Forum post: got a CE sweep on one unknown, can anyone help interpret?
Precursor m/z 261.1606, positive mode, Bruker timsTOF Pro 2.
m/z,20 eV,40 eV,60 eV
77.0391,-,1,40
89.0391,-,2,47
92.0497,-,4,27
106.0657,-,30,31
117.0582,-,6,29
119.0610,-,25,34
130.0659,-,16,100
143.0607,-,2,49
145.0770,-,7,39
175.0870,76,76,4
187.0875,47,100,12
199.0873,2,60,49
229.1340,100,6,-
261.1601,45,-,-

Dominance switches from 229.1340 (C14H17N2O+) to 130.0659 (C9H8N+) across the collision energy range.
{"adduct": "[M+H]+", "fragments": "229.1340 C14H17N2O+, 199.0873 C12H11N2O+, 187.0875 C11H11N2O+, 175.0870 C10H11N2O+, 145.0770 C9H9N2+, 143.0607 C9H7N2+, 130.0659 C9H8N+, 117.0582 C8H7N+", "formula": "C15H20N2O2", "smiles": "CCC(COC)Nc1cccc(-c2nc(C)co2)c1"}
